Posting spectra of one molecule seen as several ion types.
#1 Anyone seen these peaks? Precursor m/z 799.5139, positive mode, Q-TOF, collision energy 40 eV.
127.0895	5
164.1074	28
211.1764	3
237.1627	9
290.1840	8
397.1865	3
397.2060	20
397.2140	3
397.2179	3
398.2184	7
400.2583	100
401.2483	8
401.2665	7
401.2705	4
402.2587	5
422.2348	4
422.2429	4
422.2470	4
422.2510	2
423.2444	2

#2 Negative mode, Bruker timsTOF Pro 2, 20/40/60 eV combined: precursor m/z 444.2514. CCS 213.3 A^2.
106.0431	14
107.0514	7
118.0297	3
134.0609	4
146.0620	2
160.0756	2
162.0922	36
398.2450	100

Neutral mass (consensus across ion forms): 399.2533 from 799.5139 as [2M+H]+; 399.2532 from 444.2514 as [M+HCOO]-
Q: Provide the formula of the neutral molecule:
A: C23H33N3O3
Q: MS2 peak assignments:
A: from the [2M+H]+ precursor, 400.2583 C23H34N3O3+; 164.1074 C10H14NO+
Q: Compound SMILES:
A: O=C(C1CCCCC1)N1CCC(NC(=O)N(Cc2cccc(O)c2)C2CC2)CC1
Q: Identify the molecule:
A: 1-(1-cyclohexanecarbonylpiperidin-4-yl)-3-cyclopropyl-3-[(3-hydroxyphenyl)methyl]urea
